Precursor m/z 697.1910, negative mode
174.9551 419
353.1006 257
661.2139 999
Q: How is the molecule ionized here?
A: [M+Cl]-
Q: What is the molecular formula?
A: C32H38O15
Q: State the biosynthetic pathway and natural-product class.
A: Shikimates and Phenylpropanoids / Flavonoids / Flavonols
Q: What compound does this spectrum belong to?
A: Epimedoside A
Q: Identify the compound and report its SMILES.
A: CC(C)=CCc1c(OC2OC(CO)C(O)C(O)C2O)cc(O)c2c(=O)c(OC3OC(C)C(O)C(O)C3O)c(-c3ccc(O)cc3)oc12
Q: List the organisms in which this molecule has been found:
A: Epimedium diphyllum, Vancouveria hexandra, Epimedium sagittatum, Epimedium brevicornu and others
Q: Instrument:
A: Orbitrap ID-X
Q: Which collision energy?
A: NCE 20
